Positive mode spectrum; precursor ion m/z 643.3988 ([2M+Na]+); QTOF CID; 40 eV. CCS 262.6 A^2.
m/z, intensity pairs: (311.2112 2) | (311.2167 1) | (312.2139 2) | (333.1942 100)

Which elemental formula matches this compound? C20H26N2O.
